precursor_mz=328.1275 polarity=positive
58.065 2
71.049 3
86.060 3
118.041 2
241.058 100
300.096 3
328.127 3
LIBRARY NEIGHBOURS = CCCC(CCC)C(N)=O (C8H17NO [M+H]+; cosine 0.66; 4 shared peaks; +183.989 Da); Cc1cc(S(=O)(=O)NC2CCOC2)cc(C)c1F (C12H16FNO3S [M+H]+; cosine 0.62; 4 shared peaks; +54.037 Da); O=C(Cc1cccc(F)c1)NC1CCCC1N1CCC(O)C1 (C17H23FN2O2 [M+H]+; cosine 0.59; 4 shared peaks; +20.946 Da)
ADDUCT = [M+H]+
FORMULA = C15H16F3N3O2
FRAGMENTS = 241.058 C11H8F3N2O+
SMILES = FC(F)(F)Cc1noc(-c2cccc(CNC3CCOC3)c2)n1
INSTRUMENT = Orbitrap ID-X
COLLISION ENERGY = NCE 30
